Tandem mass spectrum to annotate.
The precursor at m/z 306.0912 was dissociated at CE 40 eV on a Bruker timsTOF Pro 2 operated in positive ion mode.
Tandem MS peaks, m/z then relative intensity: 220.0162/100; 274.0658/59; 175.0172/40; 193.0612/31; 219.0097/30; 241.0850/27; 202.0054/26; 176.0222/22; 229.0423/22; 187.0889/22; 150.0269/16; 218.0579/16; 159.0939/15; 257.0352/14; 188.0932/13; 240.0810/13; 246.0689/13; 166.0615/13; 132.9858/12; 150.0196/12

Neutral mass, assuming [M+H]+: 306.0912 - 1.0073 = 305.0839 Da.
My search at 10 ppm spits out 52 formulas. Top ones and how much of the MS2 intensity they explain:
C14H15N3O3S +1.7 ppm, 97%
C9H16ClN7OS +4.5 ppm, 90%
C8H16N7O2PS +5.1 ppm, 92%
C11H13F2N3O5 +5.2 ppm, 91%
C9H15F4N3O2S +5.9 ppm, 87%
Fragment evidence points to C14H15N3O3S; deviation +1.7 ppm, 9 rings plus double bonds.
What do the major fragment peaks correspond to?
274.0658 C13H12N3O2S+, loss of methanol (CH4O)
246.0689 C12H12N3OS+, loss of C2H4O2
229.0423 C12H9N2OS+, loss of C2H7NO2
220.0162 C9H6N3O2S+, loss of C5H10O
202.0054 C9H4N3OS+, loss of C5H12O2
Structural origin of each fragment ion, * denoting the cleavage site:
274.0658 *C(=O)c1cc(C)nc2nc(SCC(=C)C)[nH]c(=O)c12
246.0689 *c1cc(C)nc2nc(SCC(=C)C)[nH]c(=O)c12
220.0162 *Sc1nc2nc(C)cc(C(*)=O)c2c(=O)[nH]1
202.0054 *CSc1nc2nc(C)cc(*)c2c(=O)[nH]1
So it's C=C(C)CSc1nc2nc(C)cc(C(=O)OC)c2c(=O)[nH]1, which fits C14H15N3O3S.
